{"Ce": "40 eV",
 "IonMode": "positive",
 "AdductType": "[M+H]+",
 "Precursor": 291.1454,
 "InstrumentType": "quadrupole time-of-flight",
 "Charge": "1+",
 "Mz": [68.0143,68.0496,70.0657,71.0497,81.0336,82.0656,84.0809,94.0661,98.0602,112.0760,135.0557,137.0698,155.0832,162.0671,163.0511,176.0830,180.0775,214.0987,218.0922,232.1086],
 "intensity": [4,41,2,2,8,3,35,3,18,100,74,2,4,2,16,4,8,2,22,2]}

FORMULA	C14H18N4O3
SMILES	C(NC(=O)c1cc(=O)[nH]c(C2CC2)n1)C1CCC(=O)N1C
